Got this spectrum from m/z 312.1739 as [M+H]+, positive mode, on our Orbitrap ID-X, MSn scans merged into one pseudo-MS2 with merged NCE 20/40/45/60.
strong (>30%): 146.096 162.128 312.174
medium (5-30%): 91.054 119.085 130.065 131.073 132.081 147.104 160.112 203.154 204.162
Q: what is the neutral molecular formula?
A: C15H25N3O2S
Q: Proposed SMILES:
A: Cc1cc(C)c(N2CCN(S(=O)(=O)N(C)C)CC2)c(C)c1
